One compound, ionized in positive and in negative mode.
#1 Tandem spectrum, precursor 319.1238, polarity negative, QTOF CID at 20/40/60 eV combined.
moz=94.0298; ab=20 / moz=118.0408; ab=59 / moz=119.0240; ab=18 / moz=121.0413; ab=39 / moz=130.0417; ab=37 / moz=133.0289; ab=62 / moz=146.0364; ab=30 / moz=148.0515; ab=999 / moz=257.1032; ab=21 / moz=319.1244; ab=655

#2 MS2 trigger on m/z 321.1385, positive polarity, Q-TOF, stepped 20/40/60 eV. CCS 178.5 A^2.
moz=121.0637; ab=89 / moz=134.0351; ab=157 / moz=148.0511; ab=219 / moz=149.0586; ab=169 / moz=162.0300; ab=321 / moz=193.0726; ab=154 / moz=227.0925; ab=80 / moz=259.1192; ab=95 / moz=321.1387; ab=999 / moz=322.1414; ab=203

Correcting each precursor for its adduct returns 320.1311 from 319.1238 as [M-H]-; 320.1312 from 321.1385 as [M+H]+.
formula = C15H20N4O2S
fragments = from the [M-H]- precursor, 148.0515 C7H6N3O-, 130.0417 C7H4N3-, 118.0408 C6H4N3-
smiles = CCSC1CCCC1NC(=O)c1cc(=O)[nH]c2ncn(C)c12
name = N-[2-(ethylsulfanyl)cyclopentyl]-1-methyl-5-oxo-1H,4H,5H-imidazo[4,5-b]pyridine-7-carboxamide
